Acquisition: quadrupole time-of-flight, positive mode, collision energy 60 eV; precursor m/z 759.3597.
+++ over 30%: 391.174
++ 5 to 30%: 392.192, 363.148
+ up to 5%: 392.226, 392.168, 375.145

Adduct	[2M+Na]+
Neutral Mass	368.1848
Formula	C20H24N4O3
